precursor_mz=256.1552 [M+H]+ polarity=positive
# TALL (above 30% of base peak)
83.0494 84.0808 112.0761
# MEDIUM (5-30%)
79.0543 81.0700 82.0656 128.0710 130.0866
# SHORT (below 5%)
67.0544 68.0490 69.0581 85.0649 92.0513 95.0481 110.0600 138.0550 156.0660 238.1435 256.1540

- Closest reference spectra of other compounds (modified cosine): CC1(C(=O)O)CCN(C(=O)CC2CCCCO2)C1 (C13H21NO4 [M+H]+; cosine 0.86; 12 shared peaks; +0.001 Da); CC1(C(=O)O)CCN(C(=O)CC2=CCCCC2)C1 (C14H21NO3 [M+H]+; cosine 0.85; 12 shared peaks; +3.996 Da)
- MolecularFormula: C13H21NO4
- Major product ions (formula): 130.0866 C6H12NO2+, 128.0710 C6H10NO2+, 112.0761 C6H10NO+, 84.0808 C5H10N+, 83.0494 C5H7O+
- Compound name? 3-methyl-1-[2-(oxan-4-yl)acetyl]pyrrolidine-3-carboxylic acid
- Structure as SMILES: CC1(C(=O)O)CCN(C(=O)CC2CCOCC2)C1
- Instrument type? Bruker timsTOF Pro 2
- Collision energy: 40 eV
- CCS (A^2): 156.4
